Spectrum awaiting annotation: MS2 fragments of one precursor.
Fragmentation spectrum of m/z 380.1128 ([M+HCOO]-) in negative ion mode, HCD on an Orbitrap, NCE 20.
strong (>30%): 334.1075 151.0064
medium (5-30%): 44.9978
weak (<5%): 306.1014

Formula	C15H18ClN5O2
Smiles	n1nncn1-c1ccc(C(=O)NC2CCOC(C)(C)C2)c(Cl)c1
